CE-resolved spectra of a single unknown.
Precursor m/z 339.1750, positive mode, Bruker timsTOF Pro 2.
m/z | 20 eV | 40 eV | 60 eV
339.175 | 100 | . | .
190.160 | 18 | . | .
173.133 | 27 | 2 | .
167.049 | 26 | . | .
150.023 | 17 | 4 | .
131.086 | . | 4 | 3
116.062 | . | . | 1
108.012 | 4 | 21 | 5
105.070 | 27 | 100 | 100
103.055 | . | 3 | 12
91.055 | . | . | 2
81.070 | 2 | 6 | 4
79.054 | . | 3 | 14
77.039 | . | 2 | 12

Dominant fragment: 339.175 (C17H27N2O3S+) at low energy, 105.070 (C8H9+) at high energy.
Adduct	[M+H]+
Fragments	190.160 C13H20N+, 173.133 C13H17+, 150.023 C4H8NO3S+, 108.012 C2H6NO2S+, 105.070 C8H9+, 103.055 C8H7+, 79.054 C6H7+, 77.039 C6H5+
Formula	C17H26N2O3S
Smiles	Cc1cccc(C2(CNC(=O)CCNS(C)(=O)=O)CCCC2)c1
